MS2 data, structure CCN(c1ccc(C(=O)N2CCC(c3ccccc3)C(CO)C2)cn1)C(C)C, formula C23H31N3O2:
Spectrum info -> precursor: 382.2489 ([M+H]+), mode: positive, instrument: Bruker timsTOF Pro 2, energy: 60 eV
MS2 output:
high (>30%)	149.0718 [C8H9N2O+], 151.0874 [C8H11N2O+]
mid (5-30%)	121.0402 [C6H5N2O+], 123.0557, 106.0289 [C6H4NO+], 82.0653 [C5H8N+], 93.0451 [C5H5N2+], 91.0542 [C7H7+], 78.0338 [C5H4N+], 94.0652 [C6H8N+], 117.0704 [C9H9+], 129.0705 [C10H9+], 121.0765 [C7H9N2+]
low (<5%)	122.0836 [C7H10N2+], 115.0546 [C9H7+], 86.0605 [C4H8NO+]
